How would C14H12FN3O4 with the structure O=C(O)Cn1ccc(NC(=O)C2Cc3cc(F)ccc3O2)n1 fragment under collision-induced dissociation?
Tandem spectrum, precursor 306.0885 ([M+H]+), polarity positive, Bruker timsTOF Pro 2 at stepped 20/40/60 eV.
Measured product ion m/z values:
mass/charge	Abund	assignment
83.030	0.05	C5H4F+
96.057	0.27
109.046	0.53	C7H6F+
122.036	0.21
137.041	0.26	C8H6FO+
142.062	0.30
152.047	0.22
165.036	0.02	C9H6FO2+
168.041	0.04
260.084	0.19	C13H11FN3O2+
288.079	0.05	C14H11FN3O3+
306.089	1.00	C14H13FN3O4+
Ion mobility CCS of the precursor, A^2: 172.5
